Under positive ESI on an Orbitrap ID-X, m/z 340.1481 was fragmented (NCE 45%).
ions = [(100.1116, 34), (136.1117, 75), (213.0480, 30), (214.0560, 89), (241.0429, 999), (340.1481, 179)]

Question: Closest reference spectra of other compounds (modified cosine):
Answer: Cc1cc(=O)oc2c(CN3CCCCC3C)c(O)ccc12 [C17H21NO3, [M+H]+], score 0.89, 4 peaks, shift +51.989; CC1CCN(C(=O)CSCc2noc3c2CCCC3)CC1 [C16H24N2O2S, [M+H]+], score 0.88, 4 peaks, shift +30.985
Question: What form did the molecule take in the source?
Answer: [M+H]+
Question: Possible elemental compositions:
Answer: C19H21N3OS (+0.9 ppm), C11H22F5N3OS (+1.3 ppm), C18H23ClFNO2 (+2.0 ppm), C13H24Cl2FN5 (+4.6 ppm); 24 CHNOPSFCl formulas within 5 ppm
Question: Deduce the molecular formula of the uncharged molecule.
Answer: C19H21N3OS
Question: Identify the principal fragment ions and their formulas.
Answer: 241.0429 C13H9N2OS+; 214.0560 C12H10N2S+; 100.1116 C6H14N+
Question: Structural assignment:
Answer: C1CN(C(=O)Cc2csc3nc(-c4ccccc4)cn23)CCC1C
